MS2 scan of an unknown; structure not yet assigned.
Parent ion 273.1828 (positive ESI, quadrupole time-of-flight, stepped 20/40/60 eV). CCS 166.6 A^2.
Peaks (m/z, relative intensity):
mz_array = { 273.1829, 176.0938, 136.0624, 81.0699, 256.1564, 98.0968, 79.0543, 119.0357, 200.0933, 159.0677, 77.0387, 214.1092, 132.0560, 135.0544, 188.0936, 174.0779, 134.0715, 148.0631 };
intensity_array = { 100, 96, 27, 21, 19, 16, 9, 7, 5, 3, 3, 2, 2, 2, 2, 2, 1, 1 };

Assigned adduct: [M+H]+. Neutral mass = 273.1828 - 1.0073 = 272.1755 Da.
How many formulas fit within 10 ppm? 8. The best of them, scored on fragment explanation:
C11H21FN6O -2.1 ppm, 24%
C14H20N6 +2.1 ppm, 100%
C13H24N2O4 +7.0 ppm, 34%
Chosen: C14H20N6. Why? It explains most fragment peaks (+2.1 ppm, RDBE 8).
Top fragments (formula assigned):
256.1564 C14H18N5+, loss of ammonia (H3N)
176.0938 C8H10N5+, loss of C6H11N
136.0624 C5H6N5+, loss of C9H15N; protonated adenine
98.0968 C6H12N+, loss of C8H9N5
81.0699 C6H9+, loss of C8H12N6
Substructures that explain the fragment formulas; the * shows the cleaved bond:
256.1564 *CC1CCC(Nc2ncnc3c2ncn3C2CC2)C1
176.0938 *Nc1ncnc2c1ncn2C1CC1
136.0624 *Nc1ncnc2c1ncn2*
98.0968 *C1CCC(CN)C1
Our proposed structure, NCC1CCC(Nc2ncnc3c2ncn3C2CC2)C1, matches the formula C14H20N6.
